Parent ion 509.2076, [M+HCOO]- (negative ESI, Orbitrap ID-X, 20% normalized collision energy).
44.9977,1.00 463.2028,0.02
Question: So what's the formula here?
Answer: C22H32N4O5S
Question: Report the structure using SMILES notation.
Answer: COc1ccc(CCNC(=O)C2CCN(S(=O)(=O)c3cn(C(C)C)cn3)CC2)cc1OC
Question: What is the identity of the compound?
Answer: N-[2-(3,4-DIMETHOXYPHENYL)ETHYL]-1-{[1-(PROPAN-2-YL)-1H-IMIDAZOL-4-YL]SULFONYL}PIPERIDINE-4-CARBOXAMIDE
